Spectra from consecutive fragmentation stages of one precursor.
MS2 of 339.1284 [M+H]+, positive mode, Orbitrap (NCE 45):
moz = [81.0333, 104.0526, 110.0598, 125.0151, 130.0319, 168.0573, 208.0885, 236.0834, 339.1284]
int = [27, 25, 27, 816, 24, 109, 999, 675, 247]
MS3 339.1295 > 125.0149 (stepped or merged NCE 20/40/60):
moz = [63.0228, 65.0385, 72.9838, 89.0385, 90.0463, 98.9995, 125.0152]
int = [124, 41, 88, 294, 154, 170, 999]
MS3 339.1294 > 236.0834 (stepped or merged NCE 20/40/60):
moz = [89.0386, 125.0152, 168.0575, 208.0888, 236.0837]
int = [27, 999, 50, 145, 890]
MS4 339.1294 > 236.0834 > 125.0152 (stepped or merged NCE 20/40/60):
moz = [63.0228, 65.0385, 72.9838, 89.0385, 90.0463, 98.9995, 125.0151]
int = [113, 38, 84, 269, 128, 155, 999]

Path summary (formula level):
C17H24ClN2OS+ -(C10H18N2OS)-> C7H6Cl+
C17H24ClN2OS+ -(C4H9NS)-> C13H15ClNO+ -(C6H9NO)-> C7H6Cl+
- Deduce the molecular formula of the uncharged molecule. C17H23ClN2OS
- What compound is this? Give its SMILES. O=C(C1CCCN(Cc2ccccc2Cl)C1)N1CCSCC1
